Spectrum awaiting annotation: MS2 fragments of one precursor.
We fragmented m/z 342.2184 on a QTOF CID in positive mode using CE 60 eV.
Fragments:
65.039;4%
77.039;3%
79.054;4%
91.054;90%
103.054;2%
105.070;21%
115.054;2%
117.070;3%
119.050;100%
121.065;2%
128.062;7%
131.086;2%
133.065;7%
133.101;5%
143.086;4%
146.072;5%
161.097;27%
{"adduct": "[M+H]+", "neutral_mass": "341.2103", "precursor_ion": "C20H28N3O2+", "fragments": "161.097 C11H13O+; 146.072 C8H8N3+; 133.101 C10H13+; 133.065 C9H9O+; 128.062 C10H8+; 119.050 C8H7O+; 105.070 C8H9+; 91.054 C7H7+", "diagnostic_ions": "91.054 = benzyl/tropylium", "formula": "C20H27N3O2", "rdbe": "9", "groups": "secondary amine, benzene ring, imidazole", "smiles": "CCn1ccnc1C1OCCC1NCc1cccc2c1OC(C)(C)C2"}
